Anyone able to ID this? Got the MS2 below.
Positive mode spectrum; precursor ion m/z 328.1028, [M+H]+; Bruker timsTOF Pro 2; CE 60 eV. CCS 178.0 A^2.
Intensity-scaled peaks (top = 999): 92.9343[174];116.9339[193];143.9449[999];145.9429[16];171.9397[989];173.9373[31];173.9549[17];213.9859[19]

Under [M+H]+, neutral M equals 328.1028 - 1.0073 = 327.0955 Da.
The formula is C14H22BrN3O (+2.7 ppm, RDBE 5).
Diagnostic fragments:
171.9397 C5H3BrNO+, loss of C9H20N2
143.9449 C4H3BrN+, loss of C10H20N2O
Assigned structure CC1CN(C(=O)c2cc(Br)cn2C(C)C)CC(C)N1; molecular formula C14H22BrN3O.
